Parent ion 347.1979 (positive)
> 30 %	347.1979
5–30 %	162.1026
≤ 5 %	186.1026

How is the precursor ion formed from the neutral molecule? [M+H]+
Formulas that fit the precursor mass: C20H22N6 (+0.1 ppm), C17H31O5P (-0.8 ppm), C11H28ClFN6O3 (+3.1 ppm); 19 CHNOPSFCl formulas within 5 ppm
Chemical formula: C20H22N6
What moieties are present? benzene ring, piperazine
Connectivity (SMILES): C1(c2ccc(N3CCN(c4nc5ccccc5nc4C)CC3)nn2)CC1
Instrument: Orbitrap ID-X
Which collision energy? NCE 20
